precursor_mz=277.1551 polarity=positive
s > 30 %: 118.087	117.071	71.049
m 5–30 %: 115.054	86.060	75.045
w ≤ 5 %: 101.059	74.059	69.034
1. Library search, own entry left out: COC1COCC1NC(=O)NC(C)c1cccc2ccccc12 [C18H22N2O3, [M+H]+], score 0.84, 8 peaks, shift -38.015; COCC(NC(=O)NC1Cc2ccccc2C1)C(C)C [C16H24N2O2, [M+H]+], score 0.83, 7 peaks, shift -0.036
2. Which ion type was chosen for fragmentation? [M+H]+
3. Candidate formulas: C15H20N2O3 (+1.6 ppm), C13H22F2N2S (+2.3 ppm), C10H21ClN6O (+4.7 ppm), C8H17FN8O2 (+7.1 ppm), C15H20F4 (-8.3 ppm); 13 CHNOPSFCl formulas within 10 ppm
4. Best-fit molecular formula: C15H20N2O3
5. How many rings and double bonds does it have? 7
6. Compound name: rac-1-(2,3-dihydro-1H-inden-2-yl)-3-[(3R,4R)-4-methoxyoxolan-3-yl]urea
7. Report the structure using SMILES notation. COC1COCC1NC(=O)NC1Cc2ccccc2C1
8. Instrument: Bruker timsTOF Pro 2
9. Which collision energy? 40 eV
10. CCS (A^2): 160.6
